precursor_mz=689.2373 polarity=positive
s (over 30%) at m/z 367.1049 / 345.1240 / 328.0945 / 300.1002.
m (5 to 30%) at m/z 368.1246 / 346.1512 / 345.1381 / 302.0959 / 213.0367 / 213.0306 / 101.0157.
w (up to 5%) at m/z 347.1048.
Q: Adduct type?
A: [2M+H]+
Q: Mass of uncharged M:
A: 344.1139
Q: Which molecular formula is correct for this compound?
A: C15H21ClN2O5
Q: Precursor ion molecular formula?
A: C30H43Cl2N4O10+
Q: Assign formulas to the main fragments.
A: 328.0945 C15H19ClNO5+, 300.1002 C14H19ClNO4+
Q: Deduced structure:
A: CCOc1c(Cl)cc(C(=O)NC(C)(COC)C(N)=O)cc1OC
Q: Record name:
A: 2-[(3-chloro-4-ethoxy-5-methoxyphenyl)formamido]-3-methoxy-2-methylpropanamide
Q: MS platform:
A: Bruker timsTOF Pro 2
Q: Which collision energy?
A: 40 eV
Q: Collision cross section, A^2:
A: 254.1
